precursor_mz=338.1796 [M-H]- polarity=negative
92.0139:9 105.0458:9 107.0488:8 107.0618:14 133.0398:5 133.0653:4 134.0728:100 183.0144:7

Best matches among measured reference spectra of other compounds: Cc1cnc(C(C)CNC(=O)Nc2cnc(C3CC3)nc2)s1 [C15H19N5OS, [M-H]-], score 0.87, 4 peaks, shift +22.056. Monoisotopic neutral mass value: 339.1871. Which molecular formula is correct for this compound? C16H23F2N5O. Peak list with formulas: 134.0728 C7H8N3-; 107.0618 C6H7N2-; 105.0458 C6H5N2-. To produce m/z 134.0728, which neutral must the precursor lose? C9H14F2N2O. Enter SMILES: c1nc(C2CC2)ncc1NC(=O)N1CCN(CC(F)F)C(CC)C1. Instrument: Bruker timsTOF Pro 2. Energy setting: 60 eV. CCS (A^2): 196.6.
